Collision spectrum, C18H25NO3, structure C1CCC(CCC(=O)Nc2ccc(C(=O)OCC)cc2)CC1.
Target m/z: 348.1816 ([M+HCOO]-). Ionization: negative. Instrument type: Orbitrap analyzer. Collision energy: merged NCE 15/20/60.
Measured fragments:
strong (>30%): 302.176
medium (5-30%): 44.998 92.050 135.033 164.072 229.148 230.155 274.146
weak (<5%): 123.033 136.040
